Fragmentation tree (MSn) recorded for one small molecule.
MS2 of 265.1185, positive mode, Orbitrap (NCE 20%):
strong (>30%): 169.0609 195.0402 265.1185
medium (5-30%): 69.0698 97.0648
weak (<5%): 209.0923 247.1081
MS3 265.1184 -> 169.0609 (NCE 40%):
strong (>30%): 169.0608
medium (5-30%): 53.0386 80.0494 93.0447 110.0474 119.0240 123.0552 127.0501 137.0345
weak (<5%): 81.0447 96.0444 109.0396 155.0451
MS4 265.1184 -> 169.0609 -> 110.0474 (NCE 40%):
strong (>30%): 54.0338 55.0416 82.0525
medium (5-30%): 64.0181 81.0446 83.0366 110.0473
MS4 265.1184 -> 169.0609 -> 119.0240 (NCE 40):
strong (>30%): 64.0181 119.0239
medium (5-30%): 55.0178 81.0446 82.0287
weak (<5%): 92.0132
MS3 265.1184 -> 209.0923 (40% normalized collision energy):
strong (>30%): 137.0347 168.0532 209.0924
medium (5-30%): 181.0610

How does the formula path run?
C13H17N2O4+ -(C6H8O)-> C7H9N2O3+ -(C2H3O2)-> C5H6N2O+
C13H17N2O4+ -(C6H8O)-> C7H9N2O3+ -(CH6O2)-> C6H3N2O+
C13H17N2O4+ -(C3H4O)-> C10H13N2O3+
Adduct: [M+H]+
Formula: C13H16N2O4
Smiles: c1(C(=O)OC)cnc(NC(=O)C(C)C2CC2)c(O)c1
